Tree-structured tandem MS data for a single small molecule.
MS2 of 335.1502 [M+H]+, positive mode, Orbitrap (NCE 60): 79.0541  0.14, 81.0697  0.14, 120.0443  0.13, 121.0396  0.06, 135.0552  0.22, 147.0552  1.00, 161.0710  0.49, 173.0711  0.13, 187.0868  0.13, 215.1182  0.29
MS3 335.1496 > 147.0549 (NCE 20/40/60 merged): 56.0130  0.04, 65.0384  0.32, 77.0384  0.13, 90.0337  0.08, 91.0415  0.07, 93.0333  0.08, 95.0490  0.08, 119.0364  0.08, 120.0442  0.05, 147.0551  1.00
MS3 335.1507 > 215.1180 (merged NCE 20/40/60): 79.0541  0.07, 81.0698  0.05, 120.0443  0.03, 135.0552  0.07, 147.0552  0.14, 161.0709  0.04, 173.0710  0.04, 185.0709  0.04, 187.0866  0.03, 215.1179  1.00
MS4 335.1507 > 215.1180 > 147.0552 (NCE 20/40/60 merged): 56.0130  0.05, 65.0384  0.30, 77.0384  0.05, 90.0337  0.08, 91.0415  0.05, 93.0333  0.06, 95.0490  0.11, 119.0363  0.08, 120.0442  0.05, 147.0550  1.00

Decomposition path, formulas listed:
C19H19N4O2+ -(C11H12N2O)-> C8H7N2O+
C19H19N4O2+ -(C6H4N2O)-> C13H15N2O+ -(C5H8)-> C8H7N2O+
1. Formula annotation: C19H18N4O2
2. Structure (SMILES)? N#Cc1ccnc(OCC2CCN(c3nc4ccccc4o3)CC2)c1
